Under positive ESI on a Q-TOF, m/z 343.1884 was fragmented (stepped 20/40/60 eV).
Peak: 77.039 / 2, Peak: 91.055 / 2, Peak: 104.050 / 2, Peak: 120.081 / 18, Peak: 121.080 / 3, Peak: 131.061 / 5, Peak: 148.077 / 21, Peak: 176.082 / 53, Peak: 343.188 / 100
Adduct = [M+H]+
Neutral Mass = 342.1804
Candidate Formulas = C17H22N6O2 (+2.0 ppm), C10H27N6O5P (+9.0 ppm), C18H27FO5 (-9.1 ppm); 47 CHNOPSFCl formulas within 10 ppm
Formula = C17H22N6O2
Precursor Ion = C17H23N6O2+
Smiles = Cc1nc(C2CCCN(C(=O)c3ccc(N4CCCC4)nn3)C2)no1
